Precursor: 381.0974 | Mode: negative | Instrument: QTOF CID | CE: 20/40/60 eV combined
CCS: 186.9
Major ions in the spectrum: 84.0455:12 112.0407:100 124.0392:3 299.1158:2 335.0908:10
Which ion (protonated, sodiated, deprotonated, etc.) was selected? [M+HCOO]-. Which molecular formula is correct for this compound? C15H17ClN4O3. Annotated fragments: 335.0908 C15H16ClN4O3-; 124.0392 C6H6NO2-; 112.0407 C5H6NO2-; 84.0455 C4H6NO-. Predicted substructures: amide, lactam, pyridine, aryl chloride. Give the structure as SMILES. C1(C(=O)NC)CC(=O)N(C2CN(C(=O)c3cncc(Cl)c3)C2)C1. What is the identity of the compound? 1-[1-(5-chloropyridine-3-carbonyl)azetidin-3-yl]-N-methyl-5-oxopyrrolidine-3-carboxamide.
